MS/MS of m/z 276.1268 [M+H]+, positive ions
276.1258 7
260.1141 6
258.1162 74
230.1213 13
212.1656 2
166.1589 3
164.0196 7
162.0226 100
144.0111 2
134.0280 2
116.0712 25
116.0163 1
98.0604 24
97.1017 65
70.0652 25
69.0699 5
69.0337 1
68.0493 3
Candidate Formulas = C12H21NO4S (+1.4 ppm), C7H16F3N5O3 (-3.6 ppm), C8H20F2N3O3P (-5.5 ppm); 17 CHNOPSFCl formulas within 10 ppm
Formula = C12H21NO4S
Diagnostic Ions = 70.0652 = pyrrolinium (proline/pyrrolidine immonium)
Groups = carboxylic acid; sulfonamide; pyrrolidine
Smiles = S(=O)(=O)(CC1CCCCC1)N1CCC(C(=O)O)C1
Name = 1-cyclohexylmethanesulfonylpyrrolidine-3-carboxylic acid
Instrument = Bruker timsTOF Pro 2
Collision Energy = stepped 20/40/60 eV
Ccs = 161.5
